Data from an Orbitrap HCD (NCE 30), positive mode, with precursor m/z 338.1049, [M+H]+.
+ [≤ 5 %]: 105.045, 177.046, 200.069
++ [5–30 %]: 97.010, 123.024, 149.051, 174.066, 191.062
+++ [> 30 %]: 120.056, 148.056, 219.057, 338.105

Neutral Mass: 337.0975
Formula: C17H12FN5O2
Rdbe: 14
Smiles: Fc1ccccc1-c1nnc(CCc2nc(-c3ccccn3)no2)o1
